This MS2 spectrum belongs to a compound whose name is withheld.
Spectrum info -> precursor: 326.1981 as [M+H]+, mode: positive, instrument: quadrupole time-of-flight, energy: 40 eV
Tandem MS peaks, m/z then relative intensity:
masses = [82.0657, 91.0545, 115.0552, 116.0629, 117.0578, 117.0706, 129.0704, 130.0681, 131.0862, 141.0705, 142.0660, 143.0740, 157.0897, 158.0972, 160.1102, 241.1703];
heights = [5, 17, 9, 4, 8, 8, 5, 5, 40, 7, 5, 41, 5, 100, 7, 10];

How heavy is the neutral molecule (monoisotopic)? 325.1903
Deduce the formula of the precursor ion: C18H24N5O+
Fragment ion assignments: 241.1703 C16H21N2+, 158.0972 C11H12N+, 143.0740 C10H9N+, 131.0862 C10H11+, 117.0706 C9H9+, 117.0578 C8H7N+, 115.0552 C9H7+, 91.0545 C7H7+
Give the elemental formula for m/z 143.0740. C10H9N+
Loss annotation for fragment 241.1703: C2H3N3O
Marker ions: 91.0545 = benzyl/tropylium
Identify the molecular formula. C18H23N5O
How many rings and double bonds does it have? 10
Predicted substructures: alcohol, tertiary amine, nitrile, benzene ring, pyrrolidine
SMILES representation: CC(C)(C#N)c1ccccc1CN1CCC(O)(Cn2ccnn2)C1
